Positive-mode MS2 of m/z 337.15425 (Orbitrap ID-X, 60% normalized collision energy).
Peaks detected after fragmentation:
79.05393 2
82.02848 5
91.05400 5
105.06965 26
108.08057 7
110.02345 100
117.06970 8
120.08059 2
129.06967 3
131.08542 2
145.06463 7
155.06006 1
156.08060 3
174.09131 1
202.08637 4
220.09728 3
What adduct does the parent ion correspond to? [M+H]+
Neutral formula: C20H20N2O3
Tentative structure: C1(=O)C2C3C=CC(C4CC34)C2C(=O)N1CC(=O)Nc1cccc(C)c1
